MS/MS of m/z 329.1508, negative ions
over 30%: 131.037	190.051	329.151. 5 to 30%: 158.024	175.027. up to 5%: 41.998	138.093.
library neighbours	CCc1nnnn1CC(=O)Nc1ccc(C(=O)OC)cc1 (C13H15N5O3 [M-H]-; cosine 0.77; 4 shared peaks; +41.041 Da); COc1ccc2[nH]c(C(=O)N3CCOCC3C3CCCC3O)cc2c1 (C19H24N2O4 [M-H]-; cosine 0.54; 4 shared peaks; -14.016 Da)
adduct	[M-H]-
candidate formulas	C9H24FN6O4P (0.0 ppm), C18H22N2O4 (+0.4 ppm), C16H24F2N2OS (+1.0 ppm), C11H22N8O2S (-1.7 ppm), C13H23ClN6O2 (+3.0 ppm); 23 CHNOPSFCl formulas within 5 ppm
formula	C18H22N2O4
fragments	190.051 C10H8NO3-; 175.027 C9H5NO3-; 158.024 C9H4NO2-; 131.037 C8H5NO-
groups	ester, amide, methoxy, secondary amine, benzene ring, piperidine, furan
smiles	COC(=O)c1cc2cc(NC(=O)CCC3CCNCC3)ccc2o1
instrument	Orbitrap ID-X
collision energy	merged NCE 20/45/60
